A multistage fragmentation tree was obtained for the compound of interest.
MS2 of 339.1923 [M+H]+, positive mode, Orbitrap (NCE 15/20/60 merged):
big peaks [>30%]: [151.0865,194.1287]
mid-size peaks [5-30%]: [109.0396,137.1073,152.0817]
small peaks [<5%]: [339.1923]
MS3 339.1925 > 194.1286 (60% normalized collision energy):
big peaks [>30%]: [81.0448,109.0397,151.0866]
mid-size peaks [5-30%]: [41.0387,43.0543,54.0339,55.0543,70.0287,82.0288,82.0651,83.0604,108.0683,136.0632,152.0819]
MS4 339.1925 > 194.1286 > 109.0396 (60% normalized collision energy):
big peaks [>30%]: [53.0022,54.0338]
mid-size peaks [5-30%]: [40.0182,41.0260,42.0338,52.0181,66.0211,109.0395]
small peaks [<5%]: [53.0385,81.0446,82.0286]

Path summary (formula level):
C18H23N6O+ -(C8H7N3)-> C10H16N3O+ -(C5H11N)-> C5H5N2O+
formula	C18H22N6O
smiles	CC(C)c1cc(C(=O)NCCn2cc(-c3ccccc3)nn2)n(C)n1
